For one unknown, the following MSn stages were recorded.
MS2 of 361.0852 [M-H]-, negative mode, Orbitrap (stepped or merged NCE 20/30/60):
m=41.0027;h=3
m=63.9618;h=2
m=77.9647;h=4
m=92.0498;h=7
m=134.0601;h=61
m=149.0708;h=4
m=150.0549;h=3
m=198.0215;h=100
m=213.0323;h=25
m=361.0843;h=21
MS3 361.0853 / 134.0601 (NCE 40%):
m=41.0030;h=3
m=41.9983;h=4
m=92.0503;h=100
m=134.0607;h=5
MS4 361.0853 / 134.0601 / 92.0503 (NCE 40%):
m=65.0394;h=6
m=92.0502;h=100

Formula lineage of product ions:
C17H17N2O5S-, minus C9H9NO4S gives C8H8NO-, minus C2H2O gives C6H6N-
Provide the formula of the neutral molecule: C17H18N2O5S
Deduced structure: CC(=O)Nc1ccc(S(=O)(=O)NC(Cc2ccccc2)C(=O)O)cc1
